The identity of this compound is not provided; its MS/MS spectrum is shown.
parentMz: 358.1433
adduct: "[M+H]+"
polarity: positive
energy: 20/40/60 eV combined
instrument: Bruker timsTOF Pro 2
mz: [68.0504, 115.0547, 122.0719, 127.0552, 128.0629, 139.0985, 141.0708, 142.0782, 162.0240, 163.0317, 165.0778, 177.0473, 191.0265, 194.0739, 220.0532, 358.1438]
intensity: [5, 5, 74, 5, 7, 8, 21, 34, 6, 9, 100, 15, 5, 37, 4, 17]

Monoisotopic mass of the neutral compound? 357.1356
Fragment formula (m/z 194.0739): C11H13ClN+
Loss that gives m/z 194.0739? C7H8N4O
Chemical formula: C18H20ClN5O
Structural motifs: urea; benzene ring; aryl chloride
Canonical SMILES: O=C(NCc1nc(C2CC2)n[nH]1)N1CC=C(c2cccc(Cl)c2)CC1
